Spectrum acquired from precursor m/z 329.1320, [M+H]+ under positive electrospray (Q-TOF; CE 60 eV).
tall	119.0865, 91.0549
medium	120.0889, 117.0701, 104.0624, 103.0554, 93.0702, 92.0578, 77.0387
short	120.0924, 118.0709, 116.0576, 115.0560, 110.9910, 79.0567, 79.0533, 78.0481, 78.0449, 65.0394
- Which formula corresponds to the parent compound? C18H20N2O2S
- Resolved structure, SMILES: Cc1ccc(CN(C(=O)c2ccc(C(N)=O)s2)C2CC2)cc1C
